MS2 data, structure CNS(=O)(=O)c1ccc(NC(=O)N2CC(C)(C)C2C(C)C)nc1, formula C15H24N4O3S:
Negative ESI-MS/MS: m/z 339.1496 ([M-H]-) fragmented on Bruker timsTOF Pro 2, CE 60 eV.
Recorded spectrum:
mz,intensity
212.013,9
155.999,28
148.053,14
133.027,13
119.024,36
118.017,4
117.034,3
108.033,28
93.045,100
92.038,56
91.030,10
64.971,9
